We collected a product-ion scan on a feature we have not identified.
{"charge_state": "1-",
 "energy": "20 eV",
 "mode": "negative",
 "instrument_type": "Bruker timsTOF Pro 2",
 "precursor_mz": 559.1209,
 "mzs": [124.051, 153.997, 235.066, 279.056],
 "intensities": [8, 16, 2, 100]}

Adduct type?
[2M-H]-
What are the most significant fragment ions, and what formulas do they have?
279.056 C11H11N4O3S-, 153.997 C6H4NO2S-, 124.051 C5H6N3O-
Based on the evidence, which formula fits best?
C11H12N4O3S
Give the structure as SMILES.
c1(C(=O)NCCc2nc(C(=O)O)cs2)cc(C)[nH]n1
